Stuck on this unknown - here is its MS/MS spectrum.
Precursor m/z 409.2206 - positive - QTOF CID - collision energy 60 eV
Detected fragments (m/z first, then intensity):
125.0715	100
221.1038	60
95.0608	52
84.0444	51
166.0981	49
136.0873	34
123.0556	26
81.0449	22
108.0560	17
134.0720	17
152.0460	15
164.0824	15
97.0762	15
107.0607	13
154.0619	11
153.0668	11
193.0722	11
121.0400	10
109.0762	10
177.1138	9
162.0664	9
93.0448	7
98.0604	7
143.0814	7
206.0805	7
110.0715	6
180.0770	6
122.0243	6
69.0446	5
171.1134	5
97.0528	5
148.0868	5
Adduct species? [M+H]+
Anyone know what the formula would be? C18H28N6O5
Structure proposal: CCOC(=O)N1CCN(Cc2nc3c(c(=O)n(C)c(=O)n3C)n2CCOC)CC1
